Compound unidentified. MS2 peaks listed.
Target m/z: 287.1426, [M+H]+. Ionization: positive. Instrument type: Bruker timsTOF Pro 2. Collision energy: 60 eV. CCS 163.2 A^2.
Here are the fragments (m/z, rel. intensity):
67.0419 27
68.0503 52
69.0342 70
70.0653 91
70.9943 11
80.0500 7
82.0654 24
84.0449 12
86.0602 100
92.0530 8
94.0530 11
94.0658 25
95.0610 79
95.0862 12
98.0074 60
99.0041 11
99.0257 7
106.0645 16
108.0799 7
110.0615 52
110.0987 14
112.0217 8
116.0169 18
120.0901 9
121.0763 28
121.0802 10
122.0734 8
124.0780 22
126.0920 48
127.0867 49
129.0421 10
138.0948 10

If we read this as [M+H]+, the neutral should be 287.1426 - 1.0073 = 286.1353 Da.
Filtering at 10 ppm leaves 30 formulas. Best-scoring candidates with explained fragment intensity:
C11H16F2N6O -0.1 ppm, 82%
C13H22N2O3S +0.7 ppm, 95%
C8H17F3N6O2 -4.1 ppm, 67%
C11H19FN6S -7.9 ppm, 80%
C13H19FN2O4 +8.5 ppm, 85%
m/z 98.0074 is explained by C13H22N2O3S as C4H4NS+; no subformula of C13H19FN2O4 matches it.
Scoring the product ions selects C13H22N2O3S (mass error +0.7 ppm, RDBE 4).
Sub-formulas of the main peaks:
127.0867 C6H11N2O+, loss of C7H12O2S
126.0920 C7H12NO+, loss of C6H11NO2S
110.0615 C6H8NO+, loss of C7H15NO2S
98.0074 C4H4NS+, loss of C9H19NO3
95.0610 C5H7N2+, loss of C8H16O3S
86.0602 C4H8NO+, loss of C9H15NO2S
70.0653 C4H8N+, loss of C9H15NO3S; pyrrolinium (proline/pyrrolidine immonium)
69.0342 C4H5O+, loss of C9H18N2O2S
68.0503 C4H6N+, loss of C9H17NO3S
Each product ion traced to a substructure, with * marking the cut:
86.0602 *N1CCCC1=O
70.0653 *C1CCN(*)C1
69.0342 *CCCC(*)=O
68.0503 *C1CCN(*)C1
Final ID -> O=C1CCCN1C1CCN(S(=O)(=O)CC2CCC2)C1 | C13H22N2O3S
